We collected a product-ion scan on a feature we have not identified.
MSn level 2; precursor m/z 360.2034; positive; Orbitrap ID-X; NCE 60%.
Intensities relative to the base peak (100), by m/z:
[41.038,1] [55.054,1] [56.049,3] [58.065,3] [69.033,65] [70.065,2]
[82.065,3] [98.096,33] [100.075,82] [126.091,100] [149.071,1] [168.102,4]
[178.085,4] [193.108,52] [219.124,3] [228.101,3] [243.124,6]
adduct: [M+H]+
precursor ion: C18H26N5O3+
fragments: 126.091 C7H12NO+, 100.075 C5H10NO+, 69.033 C4H5O+
formula: C18H25N5O3
rdbe: 9
groups: amide; lactam; pyridine; pyrazole
smiles: Cc1cc2c(c(NC(=O)CC(C)N3CCCCC3=O)nn2C)c(=O)n1C
